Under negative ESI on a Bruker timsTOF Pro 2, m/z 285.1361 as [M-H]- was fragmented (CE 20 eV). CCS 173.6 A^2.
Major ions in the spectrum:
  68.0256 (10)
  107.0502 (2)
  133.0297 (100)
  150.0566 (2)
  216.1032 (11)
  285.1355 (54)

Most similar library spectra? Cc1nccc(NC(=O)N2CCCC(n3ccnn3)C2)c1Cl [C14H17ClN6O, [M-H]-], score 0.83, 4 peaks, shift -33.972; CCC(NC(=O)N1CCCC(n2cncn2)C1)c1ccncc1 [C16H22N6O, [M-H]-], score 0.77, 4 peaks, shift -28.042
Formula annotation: C15H18N4O2
What's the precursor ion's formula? C15H17N4O2-
Which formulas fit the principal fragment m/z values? 216.1032 C13H14NO2-; 133.0297 C8H5O2-; 68.0256 C2H2N3-
What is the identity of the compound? 2-(2-hydroxyphenyl)-1-[(2S)-2-[(1H-1,2,3-triazol-1-yl)methyl]pyrrolidin-1-yl]ethan-1-one
Output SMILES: O=C(Cc1ccccc1O)N1CCCC1Cn1ccnn1
